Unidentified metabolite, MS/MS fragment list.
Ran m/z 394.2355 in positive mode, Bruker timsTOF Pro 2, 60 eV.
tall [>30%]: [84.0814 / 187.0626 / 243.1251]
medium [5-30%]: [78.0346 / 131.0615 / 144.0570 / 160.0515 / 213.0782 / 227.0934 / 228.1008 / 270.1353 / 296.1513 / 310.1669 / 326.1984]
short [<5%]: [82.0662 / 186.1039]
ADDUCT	[M+H]+
FORMULA	C21H27N7O
SMILES	CC(C)(C)c1cc(NC(=O)N2CCCC2Cn2ccnc2)n(-c2ccccn2)n1
